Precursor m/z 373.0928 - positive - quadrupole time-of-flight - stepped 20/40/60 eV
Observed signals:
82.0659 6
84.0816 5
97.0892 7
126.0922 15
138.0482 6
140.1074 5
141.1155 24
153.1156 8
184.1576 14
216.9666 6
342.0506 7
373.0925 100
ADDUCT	[M+H]+
FORMULA	C16H22BrFN2O2
SMILES	CNCC1CCCN(C(=O)C(C)Oc2ccc(F)cc2Br)C1
